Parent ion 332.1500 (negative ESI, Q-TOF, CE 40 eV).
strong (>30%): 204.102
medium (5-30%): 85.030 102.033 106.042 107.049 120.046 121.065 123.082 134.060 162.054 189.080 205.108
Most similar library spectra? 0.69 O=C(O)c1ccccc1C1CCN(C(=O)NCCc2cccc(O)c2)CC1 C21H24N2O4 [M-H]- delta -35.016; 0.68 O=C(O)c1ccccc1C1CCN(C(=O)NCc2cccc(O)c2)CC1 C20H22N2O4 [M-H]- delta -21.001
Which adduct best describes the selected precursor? [M-H]-
Possible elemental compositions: C18H23NO5 (-1.0 ppm), C11H20F5N5O (-4.6 ppm), C11H21ClFN9 (-5.9 ppm), C11H23ClF3N5O (+8.9 ppm); 37 CHNOPSFCl formulas within 10 ppm
Identify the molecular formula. C18H23NO5
Functional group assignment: carboxylic acid, amide, methoxy, benzene ring
Structure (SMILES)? COc1cccc(CN(CC2CCCO2)C(=O)C2CC2C(=O)O)c1
